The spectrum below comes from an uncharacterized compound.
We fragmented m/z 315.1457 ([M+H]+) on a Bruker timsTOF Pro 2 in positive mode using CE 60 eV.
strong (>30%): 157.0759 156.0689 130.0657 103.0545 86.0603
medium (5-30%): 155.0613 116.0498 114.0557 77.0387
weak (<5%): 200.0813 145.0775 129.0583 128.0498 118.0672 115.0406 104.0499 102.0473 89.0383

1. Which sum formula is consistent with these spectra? C16H18N4O3
2. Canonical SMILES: O=C(CN1CCOCC1=O)NCc1ccccc1-n1ccnc1
